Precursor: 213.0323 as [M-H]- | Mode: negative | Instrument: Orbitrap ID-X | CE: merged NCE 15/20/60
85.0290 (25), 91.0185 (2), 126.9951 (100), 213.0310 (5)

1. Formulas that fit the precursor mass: C10H11ClO3 (-0.4 ppm), C9H3FN6 (-3.5 ppm), C6H9F3N2OS (+3.8 ppm), C6H12FO5P (-5.0 ppm); 10 CHNOPSFCl formulas within 5 ppm
2. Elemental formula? C10H11ClO3
3. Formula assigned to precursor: C10H10ClO3-
4. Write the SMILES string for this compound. CC(C)(Oc1ccc(Cl)cc1)C(=O)O
5. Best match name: clofibric acid
